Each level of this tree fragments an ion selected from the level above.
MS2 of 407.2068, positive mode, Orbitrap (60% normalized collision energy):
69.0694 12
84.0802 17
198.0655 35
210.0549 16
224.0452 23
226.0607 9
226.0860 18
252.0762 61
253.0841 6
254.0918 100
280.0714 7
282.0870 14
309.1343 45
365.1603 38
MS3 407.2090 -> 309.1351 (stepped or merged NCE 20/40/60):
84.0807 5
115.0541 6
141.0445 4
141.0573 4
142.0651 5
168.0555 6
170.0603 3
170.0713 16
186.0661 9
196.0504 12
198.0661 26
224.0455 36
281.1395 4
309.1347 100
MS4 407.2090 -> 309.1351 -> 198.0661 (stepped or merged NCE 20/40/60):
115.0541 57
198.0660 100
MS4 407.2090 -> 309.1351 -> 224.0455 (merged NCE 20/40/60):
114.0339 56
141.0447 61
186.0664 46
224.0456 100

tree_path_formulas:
C23H27N4O3+ -(C6H10O)-> C17H17N4O2+ -(C6H9NO)-> C11H8N3O+
Precursor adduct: [M+H]+
So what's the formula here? C23H26N4O3
Compound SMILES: CC1CCN(C(=O)c2cc(-c3ccc4c(c3)OCCO4)nc3c2cnn3C(C)C)C1
